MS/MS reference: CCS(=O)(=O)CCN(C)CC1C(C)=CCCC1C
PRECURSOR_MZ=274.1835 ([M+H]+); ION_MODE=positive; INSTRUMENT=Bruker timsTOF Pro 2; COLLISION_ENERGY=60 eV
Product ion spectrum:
```
81.071;1.000 <C6H9+>
79.055;0.852 <C6H7+>
77.040;0.358 <C6H5+>
93.071;0.214 <C7H9+>
91.055;0.206 <C7H7+>
107.086;0.112 <C8H11+>
67.055;0.084 <C5H7+>
81.001;0.059 <CH5O2S+>
95.085;0.054 <C7H11+>
65.040;0.046 <C5H5+>
138.128;0.032 <C9H16N+>
166.159;0.028 <C11H20N+>
121.103;0.026 <C9H13+>
96.080;0.024 <C6H10N+>
105.072;0.023
110.097;0.023 <C7H12N+>
69.071;0.021 <C5H9+>
```
